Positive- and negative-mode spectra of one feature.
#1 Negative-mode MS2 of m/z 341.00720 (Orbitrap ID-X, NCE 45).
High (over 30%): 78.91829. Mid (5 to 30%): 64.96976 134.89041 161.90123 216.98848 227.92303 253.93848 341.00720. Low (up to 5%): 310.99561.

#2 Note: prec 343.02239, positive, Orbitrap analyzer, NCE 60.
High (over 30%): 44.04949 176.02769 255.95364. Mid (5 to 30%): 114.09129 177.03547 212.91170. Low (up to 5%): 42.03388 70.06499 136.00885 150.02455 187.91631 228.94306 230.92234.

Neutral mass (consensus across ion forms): 342.0145 from 341.00720 as [M-H]-, 342.0151 from 343.02239 as [M+H]+
Composition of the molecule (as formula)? C12H15BrN4OS
Peak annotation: from the [M+H]+ precursor, 255.95364 C8H7BrN3S+, 212.91170 C6H2BrN2S+, 177.03547 C8H7N3S+, 176.02769 C8H6N3S+, 44.04949 C2H6N+
Identify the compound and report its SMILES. Brc1cc2ncnc(NCCN3CCOCC3)c2s1
Common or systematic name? 6-bromo-N-[2-(morpholin-4-yl)ethyl]thieno[3,2-d]pyrimidin-4-amine
